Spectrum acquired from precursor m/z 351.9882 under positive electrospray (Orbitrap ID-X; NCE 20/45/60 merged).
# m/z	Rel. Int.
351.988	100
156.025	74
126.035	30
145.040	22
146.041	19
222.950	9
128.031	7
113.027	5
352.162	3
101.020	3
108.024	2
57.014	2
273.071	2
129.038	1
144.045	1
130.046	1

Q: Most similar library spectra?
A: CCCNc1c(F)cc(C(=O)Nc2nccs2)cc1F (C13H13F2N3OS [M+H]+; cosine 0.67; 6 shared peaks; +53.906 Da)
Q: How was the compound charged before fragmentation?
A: [M+H]+
Q: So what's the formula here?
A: C14H8BrF2N3O
Q: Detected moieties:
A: ketone; aniline nitrogen; benzene ring; pyridine; aryl fluoride; aryl bromide
Q: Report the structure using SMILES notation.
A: Nc1ccc(F)c(C(=O)c2c[nH]c3ncc(Br)cc23)c1F
